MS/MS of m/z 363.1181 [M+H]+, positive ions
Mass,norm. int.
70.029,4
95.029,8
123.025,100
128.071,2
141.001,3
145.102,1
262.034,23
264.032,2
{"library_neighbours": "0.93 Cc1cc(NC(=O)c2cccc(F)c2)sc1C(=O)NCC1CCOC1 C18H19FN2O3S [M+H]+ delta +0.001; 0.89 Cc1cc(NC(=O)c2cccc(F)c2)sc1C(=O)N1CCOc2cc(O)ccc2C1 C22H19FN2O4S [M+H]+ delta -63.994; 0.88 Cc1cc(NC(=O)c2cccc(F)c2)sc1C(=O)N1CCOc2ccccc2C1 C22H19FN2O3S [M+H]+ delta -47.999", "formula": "C18H19FN2O3S", "precursor_ion": "C18H20FN2O3S+", "smiles": "c1ccc(C(=O)Nc2cc(C)c(C(=O)N3CCOC(C)C3)s2)cc1F", "instrument": "Bruker timsTOF Pro 2", "collision_energy": "40 eV", "ccs": "188.8"}
